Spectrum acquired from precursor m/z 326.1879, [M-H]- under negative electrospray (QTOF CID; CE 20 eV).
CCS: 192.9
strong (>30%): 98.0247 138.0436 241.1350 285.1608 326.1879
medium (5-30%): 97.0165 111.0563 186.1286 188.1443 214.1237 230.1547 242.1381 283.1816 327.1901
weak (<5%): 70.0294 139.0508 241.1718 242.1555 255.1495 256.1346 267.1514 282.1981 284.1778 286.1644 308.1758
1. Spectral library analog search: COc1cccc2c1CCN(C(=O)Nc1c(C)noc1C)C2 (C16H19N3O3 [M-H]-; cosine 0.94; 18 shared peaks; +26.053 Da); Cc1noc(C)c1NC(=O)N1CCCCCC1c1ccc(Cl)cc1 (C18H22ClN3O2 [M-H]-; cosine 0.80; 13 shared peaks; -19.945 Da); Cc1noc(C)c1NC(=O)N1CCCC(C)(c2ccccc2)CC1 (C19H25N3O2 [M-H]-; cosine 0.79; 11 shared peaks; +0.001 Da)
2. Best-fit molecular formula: C19H25N3O2
3. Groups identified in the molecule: urea, benzene ring
4. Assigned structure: Cc1noc(C)c1NC(=O)N1CCc2ccc(C(C)(C)C)cc2C1
